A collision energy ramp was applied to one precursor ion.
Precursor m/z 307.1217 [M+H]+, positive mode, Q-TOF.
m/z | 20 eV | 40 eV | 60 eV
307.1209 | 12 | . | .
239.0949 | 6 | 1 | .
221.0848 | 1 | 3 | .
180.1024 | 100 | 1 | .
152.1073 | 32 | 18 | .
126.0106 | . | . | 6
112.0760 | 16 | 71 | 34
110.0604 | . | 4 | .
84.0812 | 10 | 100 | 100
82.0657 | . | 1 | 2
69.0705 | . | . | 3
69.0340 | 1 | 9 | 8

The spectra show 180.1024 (C10H14NO2+) as the strongest signal at low energy, with 84.0812 (C5H10N+) taking its place at high energy.
{"formula": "C16H19ClN2O2", "smiles": "O=C(Nc1ccccc1Cl)C1CCCN(C(=O)C2CC2)C1"}
